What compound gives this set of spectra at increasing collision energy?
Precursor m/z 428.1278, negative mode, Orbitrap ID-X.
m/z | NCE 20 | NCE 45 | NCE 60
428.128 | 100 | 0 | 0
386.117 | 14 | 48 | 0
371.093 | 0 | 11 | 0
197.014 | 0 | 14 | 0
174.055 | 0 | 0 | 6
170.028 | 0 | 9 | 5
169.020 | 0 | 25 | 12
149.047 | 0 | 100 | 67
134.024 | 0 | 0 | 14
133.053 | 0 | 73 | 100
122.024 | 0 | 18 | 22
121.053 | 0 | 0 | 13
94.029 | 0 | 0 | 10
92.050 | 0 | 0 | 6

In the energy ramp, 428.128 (C21H22N3O5S-) starts as the base peak and 133.053 (C8H7NO-) ends as it.
ADDUCT	[M-H]-
FRAGMENTS	386.117 C19H20N3O4S-, 197.014 C8H7NO3S-, 169.020 C7H7NO2S-, 149.047 C8H7NO2-, 133.053 C8H7NO-, 121.053 C7H7NO-, 94.029 C5H4NO-
FORMULA	C21H23N3O5S
SMILES	COc1ccc2c(c1)C1(CCN(S(=O)(=O)c3ccc(NC(C)=O)cc3)C1)C(=O)N2C
NAME	N-[4-({5-METHOXY-1-METHYL-2-OXO-1,2-DIHYDROSPIRO[INDOLE-3,3'-PYRROLIDIN]-1'-YL}SULFONYL)PHENYL]ACETAMIDE
